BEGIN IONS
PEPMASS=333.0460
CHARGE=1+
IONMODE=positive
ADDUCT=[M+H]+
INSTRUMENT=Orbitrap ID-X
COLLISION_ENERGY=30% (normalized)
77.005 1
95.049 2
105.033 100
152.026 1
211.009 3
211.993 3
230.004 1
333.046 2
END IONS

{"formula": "C16H13ClN2O2S", "smiles": "O=C(c1ccccc1)N1CC(O)N(c2ccc(Cl)cc2)C1=S"}
